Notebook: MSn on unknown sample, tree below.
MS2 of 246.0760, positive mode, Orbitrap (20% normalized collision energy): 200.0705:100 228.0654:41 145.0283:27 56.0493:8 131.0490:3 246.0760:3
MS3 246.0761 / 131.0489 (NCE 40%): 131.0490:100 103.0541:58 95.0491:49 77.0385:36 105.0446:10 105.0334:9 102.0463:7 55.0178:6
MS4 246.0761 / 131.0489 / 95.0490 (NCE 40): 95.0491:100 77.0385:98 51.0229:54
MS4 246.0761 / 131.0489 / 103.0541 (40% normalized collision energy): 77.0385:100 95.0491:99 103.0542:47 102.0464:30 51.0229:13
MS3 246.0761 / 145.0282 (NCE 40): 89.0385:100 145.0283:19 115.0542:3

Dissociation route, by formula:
C13H12NO4+, minus C4H7NO2 gives C9H5O2+
ADDUCT: [M+H]+
FORMULA: C13H11NO4
SMILES: O=C(NC1(C(=O)O)CC1)c1cc2ccccc2o1
